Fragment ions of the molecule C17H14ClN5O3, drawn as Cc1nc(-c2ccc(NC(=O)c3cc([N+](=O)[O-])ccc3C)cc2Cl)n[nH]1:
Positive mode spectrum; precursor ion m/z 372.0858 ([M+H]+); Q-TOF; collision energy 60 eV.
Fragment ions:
77.039;5 <C6H5+>, 89.039;12 <C7H5+>, 90.047;22 <C7H6+>, 91.055;100 <C7H7+>, 107.050;11, 118.042;18, 119.050;43 <C8H7O+>, 135.045;4, 142.006;3, 146.072;3, 164.035;5 <C8H6NO3+>, 181.041;26, 193.041;3, 208.051;16, 209.059;10 <C9H10ClN4+>, 235.039;3
Collision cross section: 196.5
